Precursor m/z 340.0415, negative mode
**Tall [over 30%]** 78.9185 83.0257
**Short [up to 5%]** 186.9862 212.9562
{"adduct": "[M-H]-", "formula": "C12H16BrN5O2", "groups": "amide; pyrazole; aryl bromide", "smiles": "Cc1nc(CN(C)C(=O)c2[nH]nc(C(C)C)c2Br)no1", "instrument": "Bruker timsTOF Pro 2", "collision_energy": "60 eV", "ccs": "174.1"}
